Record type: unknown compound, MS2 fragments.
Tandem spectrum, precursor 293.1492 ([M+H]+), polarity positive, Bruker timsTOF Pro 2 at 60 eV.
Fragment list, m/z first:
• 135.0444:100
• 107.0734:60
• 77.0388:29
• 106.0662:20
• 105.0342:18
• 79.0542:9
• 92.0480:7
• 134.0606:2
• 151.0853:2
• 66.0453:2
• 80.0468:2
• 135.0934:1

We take [M+H]+, so the intact neutral weighs 293.1492 - 1.0073 = 292.1419 Da.
Formula: C15H20N2O4, -1.3 ppm, RDBE 7 (one of 25 candidates at 10 ppm).
Fragments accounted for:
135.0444 C8H7O2+, loss of C7H14N2O2; methylenedioxybenzyl or methoxybenzoyl
107.0734 C7H9N+, loss of C8H12NO4
106.0662 C7H8N+, loss of C8H13NO4
105.0342 C7H5O+, loss of C8H16N2O3
79.0542 C6H7+, loss of C9H14N2O4
77.0388 C6H5+, loss of C9H16N2O4; phenyl
Identified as CCN(C)C(=O)C(C)NC(=O)Cc1ccc2c(c1)OCO2 (molecular formula C15H20N2O4).
